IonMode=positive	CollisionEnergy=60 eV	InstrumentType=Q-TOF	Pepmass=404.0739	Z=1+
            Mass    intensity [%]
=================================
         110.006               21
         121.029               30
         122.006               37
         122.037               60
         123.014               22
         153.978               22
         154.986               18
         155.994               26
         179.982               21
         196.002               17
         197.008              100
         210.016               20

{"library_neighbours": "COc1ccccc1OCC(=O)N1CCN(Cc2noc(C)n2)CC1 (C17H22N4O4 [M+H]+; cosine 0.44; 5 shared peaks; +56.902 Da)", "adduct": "[M+H]+", "candidate_formulas": "C18H17N3O4S2 (+1.4 ppm), C15H21ClF3NO2S2 (+3.0 ppm), C15H16ClF2N5O2S (-3.7 ppm), C10H22Cl2F3N5S2 (+5.1 ppm); 211 CHNOPSFCl formulas within 10 ppm", "formula": "C18H17N3O4S2", "precursor_ion": "C18H18N3O4S2+", "fragments": "210.016 C8H8N3S2+; 179.982 C7H4N2S2+; 121.029 C7H5O2+", "smiles": "n1c(NC(=O)COc2ccccc2OC)sc(NC(C)=O)c1-c1cccs1"}
